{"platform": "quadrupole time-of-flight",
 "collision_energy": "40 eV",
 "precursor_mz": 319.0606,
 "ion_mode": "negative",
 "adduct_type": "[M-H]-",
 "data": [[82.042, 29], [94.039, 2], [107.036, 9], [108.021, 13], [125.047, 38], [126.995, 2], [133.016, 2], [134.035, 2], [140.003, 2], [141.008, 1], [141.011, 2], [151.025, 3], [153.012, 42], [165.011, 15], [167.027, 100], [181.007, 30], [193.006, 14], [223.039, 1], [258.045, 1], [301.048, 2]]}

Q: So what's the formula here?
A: C14H13ClN4O3
Q: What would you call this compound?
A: 4-(6-chloro-3,4-dihydro-2H-1-benzopyran-3-amido)-1H-pyrazole-5-carboxamide
Q: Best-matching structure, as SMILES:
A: NC(=O)c1[nH]ncc1NC(=O)C1COc2ccc(Cl)cc2C1
